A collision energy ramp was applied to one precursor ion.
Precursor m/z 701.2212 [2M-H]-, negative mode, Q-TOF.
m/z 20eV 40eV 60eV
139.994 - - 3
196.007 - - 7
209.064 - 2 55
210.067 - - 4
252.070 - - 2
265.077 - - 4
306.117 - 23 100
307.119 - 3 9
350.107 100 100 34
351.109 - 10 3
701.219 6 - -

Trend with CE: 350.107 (C17H20NO5S-) dominant early, 306.117 (C16H20NO3S-) dominant late.
Give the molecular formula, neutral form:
C17H21NO5S
Enter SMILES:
O=C(O)C1CCN(C(=O)c2ccc(S(=O)(=O)C3CCCC3)cc2)C1
